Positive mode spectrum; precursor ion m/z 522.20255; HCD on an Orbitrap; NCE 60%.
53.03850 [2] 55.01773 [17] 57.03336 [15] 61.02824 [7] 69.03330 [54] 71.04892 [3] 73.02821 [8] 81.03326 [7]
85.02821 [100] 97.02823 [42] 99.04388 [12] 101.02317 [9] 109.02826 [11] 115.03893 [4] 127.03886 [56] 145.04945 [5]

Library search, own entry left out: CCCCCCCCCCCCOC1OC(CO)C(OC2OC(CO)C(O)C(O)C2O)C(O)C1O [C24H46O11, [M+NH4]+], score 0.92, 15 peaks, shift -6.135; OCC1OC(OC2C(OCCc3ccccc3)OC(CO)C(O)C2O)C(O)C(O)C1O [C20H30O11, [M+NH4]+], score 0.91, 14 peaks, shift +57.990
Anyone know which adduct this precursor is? [M+NH4]+
Formulas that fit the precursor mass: C18H32O16 (-0.6 ppm), C15H32F4N4O6S2 (-2.4 ppm), C25H33N2O3PS2 (+3.4 ppm), C21H34Cl2N6S2 (+4.7 ppm); 205 CHNOPSFCl formulas within 5 ppm
Top-ranked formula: C18H32O16
Key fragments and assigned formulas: 127.03886 C6H7O3+; 109.02826 C6H5O2+; 99.04388 C5H7O2+; 97.02823 C5H5O2+; 85.02821 C4H5O2+; 69.03330 C4H5O+; 57.03336 C3H5O+; 55.01773 C3H3O+
Compound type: Carbohydrates and carbohydrate conjugates
Contained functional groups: alcohol; glycoside
Connectivity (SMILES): OCC1OC(OC2C(O)C(CO)OC2(CO)OC2OC(CO)C(O)C(O)C2O)C(O)C(O)C1O
Identified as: Melezitose
